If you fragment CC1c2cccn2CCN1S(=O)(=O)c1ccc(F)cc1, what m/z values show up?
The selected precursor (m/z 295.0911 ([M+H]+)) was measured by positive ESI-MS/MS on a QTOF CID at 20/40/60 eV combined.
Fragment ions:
m/z	intensità	assegnazione
75.0230	7	C6H3+
80.0493	9	C5H6N+
93.0574	6	C6H7N+
94.0652	60	C6H8N+
95.0292	45	C6H4F+
106.0653	13	C7H8N+
107.0710	14	C7H9N+
120.0810	4	C8H10N+
121.0763	39	C7H9N2+
135.0922	34	C8H11N2+
158.9913	10	C6H4FO2S+
295.0917	100	C14H16FN2O2S+
CCS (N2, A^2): 161.4
